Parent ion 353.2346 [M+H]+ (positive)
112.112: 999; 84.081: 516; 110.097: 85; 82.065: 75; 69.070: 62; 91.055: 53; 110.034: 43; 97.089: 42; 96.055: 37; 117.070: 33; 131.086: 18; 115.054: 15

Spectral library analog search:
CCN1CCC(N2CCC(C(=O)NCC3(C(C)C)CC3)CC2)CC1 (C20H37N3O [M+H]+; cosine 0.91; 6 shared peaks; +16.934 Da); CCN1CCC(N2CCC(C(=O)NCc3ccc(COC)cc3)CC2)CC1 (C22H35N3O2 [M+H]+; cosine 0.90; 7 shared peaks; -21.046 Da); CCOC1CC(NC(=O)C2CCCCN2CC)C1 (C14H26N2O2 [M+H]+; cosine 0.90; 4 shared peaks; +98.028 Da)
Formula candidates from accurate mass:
C18H37FOS2 (+1.0 ppm), C19H33N2O2P (-1.8 ppm), C21H28N4O (+2.9 ppm), C13H32N6O3S (+4.7 ppm); 26 CHNOPSFCl formulas within 10 ppm
Neutral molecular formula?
C21H28N4O
Assigned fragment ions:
112.112 C7H14N+, 110.097 C7H12N+, 84.081 C5H10N+
Signature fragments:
91.055 = benzyl/tropylium; 84.081 = tetrahydropyridinium (piperidine type)
2D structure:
CCN1CCC(n2nccc2NC(=O)CC2CC2c2ccccc2)CC1
Which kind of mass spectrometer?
Bruker timsTOF Pro 2
Collision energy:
60 eV
Collision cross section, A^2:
184.9
